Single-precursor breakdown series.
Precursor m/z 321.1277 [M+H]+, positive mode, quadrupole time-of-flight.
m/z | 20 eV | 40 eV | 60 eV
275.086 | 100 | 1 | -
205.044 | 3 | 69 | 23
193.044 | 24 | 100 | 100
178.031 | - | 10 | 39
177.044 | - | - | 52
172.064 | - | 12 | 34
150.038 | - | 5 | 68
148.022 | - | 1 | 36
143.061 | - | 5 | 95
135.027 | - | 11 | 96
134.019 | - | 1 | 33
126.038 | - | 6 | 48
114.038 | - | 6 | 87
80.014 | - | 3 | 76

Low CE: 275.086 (C14H15N2O2S+) most intense. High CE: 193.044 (C9H9N2OS+) most intense.
Question: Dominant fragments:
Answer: 275.086 C14H15N2O2S+, 205.044 C10H9N2OS+, 193.044 C9H9N2OS+, 172.064 C10H8N2O+, 143.061 C9H7N2+, 80.014 C4H2NO+
Question: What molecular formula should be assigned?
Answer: C16H20N2O3S
Question: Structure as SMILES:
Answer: CCOC(=O)CCCCn1nc(-c2ccc(C)s2)ccc1=O
